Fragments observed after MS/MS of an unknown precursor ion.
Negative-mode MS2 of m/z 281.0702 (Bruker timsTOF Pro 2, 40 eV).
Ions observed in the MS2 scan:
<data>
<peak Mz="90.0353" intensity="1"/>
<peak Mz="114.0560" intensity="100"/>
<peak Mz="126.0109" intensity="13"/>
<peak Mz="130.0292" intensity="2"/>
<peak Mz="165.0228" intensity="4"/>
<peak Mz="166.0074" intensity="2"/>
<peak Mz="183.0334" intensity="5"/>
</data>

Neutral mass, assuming [M-H]-: 281.0702 + 1.0073 = 282.0775 Da.
formula_candidates=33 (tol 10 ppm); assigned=C13H15ClN2O3; error=+1.3 ppm; rdbe=7
Given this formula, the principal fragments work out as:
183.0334 C8H8ClN2O-, loss of C5H6O2
165.0228 C8H6ClN2-, loss of C5H8O3
126.0109 C6H5ClN-, loss of C7H9NO3
114.0560 C5H8NO2-, loss of C8H6ClNO
The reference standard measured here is (1s,3s)-3-{2-[(2-chlorophenyl)amino]acetamido}cyclobutane-1-carboxylic acid, C13H15ClN2O3, O=C(CNc1ccccc1Cl)NC1CC(C(=O)O)C1.
Exact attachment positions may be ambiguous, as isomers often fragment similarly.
